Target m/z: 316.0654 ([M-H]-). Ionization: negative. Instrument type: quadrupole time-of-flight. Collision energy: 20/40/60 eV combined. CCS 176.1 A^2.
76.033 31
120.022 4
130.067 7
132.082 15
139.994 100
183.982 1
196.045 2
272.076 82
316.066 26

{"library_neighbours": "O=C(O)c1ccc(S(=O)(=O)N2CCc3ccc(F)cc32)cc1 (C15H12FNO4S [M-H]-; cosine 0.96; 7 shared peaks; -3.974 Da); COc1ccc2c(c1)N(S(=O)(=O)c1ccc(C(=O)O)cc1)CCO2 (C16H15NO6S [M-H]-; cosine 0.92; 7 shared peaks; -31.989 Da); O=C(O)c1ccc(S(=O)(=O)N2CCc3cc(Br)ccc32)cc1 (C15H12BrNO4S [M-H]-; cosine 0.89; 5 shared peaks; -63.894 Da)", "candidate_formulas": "C9H15N7O2S2 (-0.6 ppm), C16H15NO4S (+1.6 ppm), C10H16N5O3PS (+4.8 ppm), C8H11F4N5O4 (-6.4 ppm); 57 CHNOPSFCl formulas within 10 ppm", "formula": "C16H15NO4S", "fragments": "272.076 C15H14NO2S-, 139.994 C6H4O2S-, 132.082 C9H10N-, 130.067 C9H8N-, 76.033 C6H4-", "neutral_losses": "CO2 (carbon dioxide) to 272.076", "smiles": "CC1CN(S(=O)(=O)c2ccc(C(=O)O)cc2)c2ccccc21"}
